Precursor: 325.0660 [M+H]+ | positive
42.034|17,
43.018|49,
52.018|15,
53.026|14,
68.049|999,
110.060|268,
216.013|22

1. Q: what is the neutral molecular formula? C13H17BrN4O
2. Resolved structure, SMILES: Cc1noc(C)c1CN1CC(Cn2cc(Br)cn2)C1
3. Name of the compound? 4-({3-[(4-bromo-1H-pyrazol-1-yl)methyl]azetidin-1-yl}methyl)-3,5-dimethyl-1,2-oxazole
4. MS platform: Orbitrap ID-X
5. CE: NCE 60%
